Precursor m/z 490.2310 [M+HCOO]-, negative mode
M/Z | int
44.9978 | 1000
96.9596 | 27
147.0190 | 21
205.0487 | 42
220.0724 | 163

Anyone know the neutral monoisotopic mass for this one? 445.2325. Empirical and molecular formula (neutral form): C22H31N5O5. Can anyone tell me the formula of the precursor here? C23H32N5O7-. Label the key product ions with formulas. 220.0724 C10H10N3O3-; 205.0487 C9H7N3O3-. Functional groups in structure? amide; methoxy; tertiary amine; benzene ring; piperidine; morpholine. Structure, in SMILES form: COc1ccc(-c2noc(N3CCC(C(=O)NCCN4CCOCC4)CC3)n2)cc1OC. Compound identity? 1-[3-(3,4-DIMETHOXYPHENYL)-1,2,4-OXADIAZOL-5-YL]-N-[2-(MORPHOLIN-4-YL)ETHYL]PIPERIDINE-4-CARBOXAMIDE. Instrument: Orbitrap ID-X. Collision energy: NCE 60.
